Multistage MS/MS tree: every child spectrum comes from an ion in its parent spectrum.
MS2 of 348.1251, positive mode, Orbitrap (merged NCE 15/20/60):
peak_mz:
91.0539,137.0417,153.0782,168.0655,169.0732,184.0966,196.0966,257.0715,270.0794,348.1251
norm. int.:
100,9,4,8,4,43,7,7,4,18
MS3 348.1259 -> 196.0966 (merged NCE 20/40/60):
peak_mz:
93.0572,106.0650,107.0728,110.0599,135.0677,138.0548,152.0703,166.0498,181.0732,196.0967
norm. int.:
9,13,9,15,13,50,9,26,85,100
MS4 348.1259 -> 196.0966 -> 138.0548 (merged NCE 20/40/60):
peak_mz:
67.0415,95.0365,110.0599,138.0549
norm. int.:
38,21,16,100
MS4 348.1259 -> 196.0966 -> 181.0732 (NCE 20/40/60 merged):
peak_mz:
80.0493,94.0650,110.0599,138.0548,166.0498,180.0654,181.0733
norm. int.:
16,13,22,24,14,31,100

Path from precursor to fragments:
C18H22NO4S+ -(C8H8OS)-> C10H14NO3+ -(C3H6O)-> C7H8NO2+
C18H22NO4S+ -(C8H8OS)-> C10H14NO3+ -(CH3)-> C9H11NO3+
Adduct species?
[M+H]+
Anyone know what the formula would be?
C18H21NO4S
Please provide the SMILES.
COc1cc(NC(=O)CSCc2ccccc2)cc(OC)c1OC
What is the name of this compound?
2-(benzylsulfanyl)-N-(3,4,5-trimethoxyphenyl)acetamide
